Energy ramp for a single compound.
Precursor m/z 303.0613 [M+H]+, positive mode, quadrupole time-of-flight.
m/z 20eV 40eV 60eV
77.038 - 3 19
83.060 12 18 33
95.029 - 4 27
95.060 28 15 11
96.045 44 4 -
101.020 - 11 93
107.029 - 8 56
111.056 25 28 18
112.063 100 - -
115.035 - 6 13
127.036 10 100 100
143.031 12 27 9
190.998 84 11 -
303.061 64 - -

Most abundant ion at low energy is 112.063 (C5H8N2O+); at high energy it is 127.036 (C7H5F2+).
- MS2 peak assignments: 190.998 C7H5F2O2S+; 127.036 C7H5F2+; 115.035 C6H5F2+; 112.063 C5H8N2O+; 111.056 C5H7N2O+; 107.029 C7H4F+; 96.045 C5H6NO+; 95.060 C5H7N2+
- Formula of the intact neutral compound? C12H12F2N2O3S
- Any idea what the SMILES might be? Cc1ccc(S(=O)(=O)NCCc2cnoc2)c(F)c1F
- Putative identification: 2,3-difluoro-4-methyl-N-[2-(1,2-oxazol-4-yl)ethyl]benzene-1-sulfonamide
